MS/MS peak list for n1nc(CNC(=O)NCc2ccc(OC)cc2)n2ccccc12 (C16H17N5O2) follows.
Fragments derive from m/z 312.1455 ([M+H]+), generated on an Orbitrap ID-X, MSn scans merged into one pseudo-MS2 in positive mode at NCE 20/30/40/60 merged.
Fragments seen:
```text
51.0229 | 28
78.0337 | 31
78.0463 | 50 = C6H6+
91.0541 | 15 = C7H7+
93.0446 | 24
96.0443 | 47
120.0554 | 26 = C6H6N3+
121.0646 | 100 = C8H9O+
132.0555 | 91 = C7H6N3+
149.0820 | 31 = C7H9N4+
175.0614 | 88 = C8H7N4O+
312.1455 | 81 = C16H18N5O2+
```
